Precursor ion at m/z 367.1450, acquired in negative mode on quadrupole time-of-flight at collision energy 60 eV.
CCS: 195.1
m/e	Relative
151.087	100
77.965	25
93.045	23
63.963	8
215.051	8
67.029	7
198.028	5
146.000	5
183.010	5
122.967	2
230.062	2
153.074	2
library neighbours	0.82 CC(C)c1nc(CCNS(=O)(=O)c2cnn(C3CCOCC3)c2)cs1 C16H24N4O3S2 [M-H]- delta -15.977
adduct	[M-H]-
candidate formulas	C16H24N4O4S (+1.2 ppm), C14H26FN2O6P (+2.8 ppm), C15H29ClN2O4S (-3.7 ppm), C9H18F6N8O (+4.1 ppm); 80 CHNOPSFCl formulas within 10 ppm
formula	C16H24N4O4S
precursor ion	C16H23N4O4S-
smiles	O=C1CCC(NS(=O)(=O)c2cnn(C3CCOCC3)c2)C2(CCC2)N1
